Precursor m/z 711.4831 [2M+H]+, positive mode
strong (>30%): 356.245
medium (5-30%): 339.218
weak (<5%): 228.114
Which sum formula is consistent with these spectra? C20H29N5O
Major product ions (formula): 356.245 C20H30N5O+, 339.218 C20H27N4O+
What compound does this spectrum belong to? 1-{1-[6-cyclopropyl-1-(propan-2-yl)-1H-pyrazolo[3,4-b]pyridine-4-carbonyl]piperidin-3-yl}ethan-1-amine
Deduced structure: C1CC1c1cc(C(=O)N2CCCC(C(C)N)C2)c2cnn(C(C)C)c2n1
Which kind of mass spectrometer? Bruker timsTOF Pro 2
Energy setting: 40 eV
Collision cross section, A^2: 275.8
